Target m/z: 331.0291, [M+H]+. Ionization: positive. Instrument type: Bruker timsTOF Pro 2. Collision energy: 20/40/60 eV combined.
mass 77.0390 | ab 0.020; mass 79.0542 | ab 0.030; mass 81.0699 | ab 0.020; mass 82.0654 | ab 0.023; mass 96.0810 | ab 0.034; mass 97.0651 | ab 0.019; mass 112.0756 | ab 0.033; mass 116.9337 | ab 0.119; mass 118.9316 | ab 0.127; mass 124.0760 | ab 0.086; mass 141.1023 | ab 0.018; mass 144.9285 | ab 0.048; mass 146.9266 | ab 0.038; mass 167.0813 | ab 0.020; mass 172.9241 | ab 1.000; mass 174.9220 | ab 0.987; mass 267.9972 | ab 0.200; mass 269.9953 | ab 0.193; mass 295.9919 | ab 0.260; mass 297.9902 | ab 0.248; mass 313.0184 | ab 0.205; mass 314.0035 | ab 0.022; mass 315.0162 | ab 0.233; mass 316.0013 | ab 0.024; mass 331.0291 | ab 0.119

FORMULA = C12H15BrN2O4
PRECURSOR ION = C12H16BrN2O4+
GROUPS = amide, alcohol, piperidine, furan, aryl bromide
SMILES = NC(=O)CC1(O)CCCN(C(=O)c2cc(Br)co2)C1
